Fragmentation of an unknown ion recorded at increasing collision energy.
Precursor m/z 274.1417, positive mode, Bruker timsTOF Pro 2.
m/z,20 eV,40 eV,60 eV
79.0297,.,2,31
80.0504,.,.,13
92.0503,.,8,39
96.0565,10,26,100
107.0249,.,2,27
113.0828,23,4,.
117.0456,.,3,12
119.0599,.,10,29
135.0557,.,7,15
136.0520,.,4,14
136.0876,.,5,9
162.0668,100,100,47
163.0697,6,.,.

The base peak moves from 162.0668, C8H8N3O+, at the lowest energy to 96.0565, C4H6N3+, at the highest.
{"adduct": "[M+H]+", "fragments": "162.0668 C8H8N3O+, 136.0520 C6H6N3O+, 119.0599 C7H7N2+, 117.0456 C7H5N2+, 113.0828 C4H9N4+, 107.0249 C5H3N2O+, 96.0565 C4H6N3+, 79.0297 C4H3N2+", "formula": "C12H15N7O", "smiles": "CC(NC(=O)Nc1ccc(C2CC2)nn1)c1nc[nH]n1"}
